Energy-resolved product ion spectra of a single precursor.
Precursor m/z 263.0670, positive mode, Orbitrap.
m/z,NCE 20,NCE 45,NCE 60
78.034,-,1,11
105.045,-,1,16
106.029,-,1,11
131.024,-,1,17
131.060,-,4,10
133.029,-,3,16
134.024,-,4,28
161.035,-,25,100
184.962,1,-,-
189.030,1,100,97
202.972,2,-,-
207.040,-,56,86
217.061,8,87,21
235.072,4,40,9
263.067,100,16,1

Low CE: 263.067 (C12H11N2O5+) most intense. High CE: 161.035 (C8H5N2O2+) most intense.
ADDUCT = [M+H]+
FORMULA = C12H10N2O5
CLASS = Diazanaphthalenes / Benzodiazines
SMILES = CCn1nc(C(=O)O)c(=O)c2cc3c(cc21)OCO3
NAME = cinoxacin
